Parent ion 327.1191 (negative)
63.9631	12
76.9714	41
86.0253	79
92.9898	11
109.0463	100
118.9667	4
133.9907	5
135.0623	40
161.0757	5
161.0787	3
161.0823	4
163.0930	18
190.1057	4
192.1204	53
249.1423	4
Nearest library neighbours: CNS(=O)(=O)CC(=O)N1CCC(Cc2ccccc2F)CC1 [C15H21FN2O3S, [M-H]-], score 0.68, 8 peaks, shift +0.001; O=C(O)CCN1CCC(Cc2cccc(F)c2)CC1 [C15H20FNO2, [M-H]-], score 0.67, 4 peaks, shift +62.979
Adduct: [M-H]-
Provide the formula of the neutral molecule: C15H21FN2O3S
Molecular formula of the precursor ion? C15H20FN2O3S-
Suggested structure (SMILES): CNS(=O)(=O)CC(=O)N1CCC(Cc2ccc(F)cc2)CC1
Which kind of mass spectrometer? Bruker timsTOF Pro 2
CE: 40 eV
Collision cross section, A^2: 177.6
